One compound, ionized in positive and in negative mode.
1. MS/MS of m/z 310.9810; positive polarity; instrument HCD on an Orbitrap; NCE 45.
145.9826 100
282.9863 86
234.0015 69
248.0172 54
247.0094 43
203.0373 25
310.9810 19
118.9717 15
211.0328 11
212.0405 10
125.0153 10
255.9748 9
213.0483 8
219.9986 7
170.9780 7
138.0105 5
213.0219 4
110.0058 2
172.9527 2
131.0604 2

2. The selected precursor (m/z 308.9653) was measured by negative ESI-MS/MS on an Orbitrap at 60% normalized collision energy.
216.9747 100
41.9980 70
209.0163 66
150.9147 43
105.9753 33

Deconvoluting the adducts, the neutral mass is 309.9737 from 310.9810 as [M+H]+; 309.9726 from 308.9653 as [M-H]-.
Top-ranked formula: C13H8Cl2N2OS. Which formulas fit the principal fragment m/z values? from the [M+H]+ precursor, 282.9863 C12H9Cl2N2S+; 248.0172 C12H9ClN2S+; 247.0094 C12H8ClN2S+; 234.0015 C11H7ClN2S+; 145.9826 C5H5ClNS+. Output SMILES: O=C1CN=C(c2ccccc2Cl)c2cc(Cl)sc2N1.
